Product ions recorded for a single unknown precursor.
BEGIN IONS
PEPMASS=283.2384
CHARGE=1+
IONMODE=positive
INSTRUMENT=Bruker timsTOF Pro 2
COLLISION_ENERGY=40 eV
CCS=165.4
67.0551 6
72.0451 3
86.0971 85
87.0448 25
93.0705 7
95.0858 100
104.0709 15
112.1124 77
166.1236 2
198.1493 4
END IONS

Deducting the [M+H]+ adduct from the precursor gives 283.2384 - 1.0073 = 282.2311 Da.
With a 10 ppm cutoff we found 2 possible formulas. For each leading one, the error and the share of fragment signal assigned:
C16H30N2O2 +1.4 ppm, 98%
C9H27FN8O +6.9 ppm, 27%
C9H27FN8O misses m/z 87.0448; C16H30N2O2 gets it as C4H7O2+.
C16H30N2O2 explains the most fragment signal, so it is taken as the formula (+1.4 ppm, 3 rings plus double bonds).
MS2 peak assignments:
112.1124 C7H14N+, loss of C9H17NO2
104.0709 C4H10NO2+, loss of C12H21N
95.0858 C7H11+, loss of C9H20N2O2
87.0448 C4H7O2+, loss of C12H24N2
86.0971 C5H12N+, loss of C11H19NO2
Fragment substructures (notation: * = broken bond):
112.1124 *NCC1(*)CCCCC1
104.0709 *NC(=O)CCOC
95.0858 *CC1(*)CCCCC1
87.0448 *C(=O)CCOC
In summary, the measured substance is COCCC(=O)NCC1(N2CCCCC2)CCCCC1, of composition C16H30N2O2.
